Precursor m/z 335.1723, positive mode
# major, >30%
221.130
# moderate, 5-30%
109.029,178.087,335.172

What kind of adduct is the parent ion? [M+H]+
Formula: C16H22N4O4
Main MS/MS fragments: 221.130 C12H17N2O2+, 178.087 C10H12NO2+, 109.029 C6H5O2+
Can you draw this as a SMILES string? COCc1noc(CN2CCC(NC(=O)c3ccoc3C)CC2)n1
MS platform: Bruker timsTOF Pro 2
CE: 20 eV
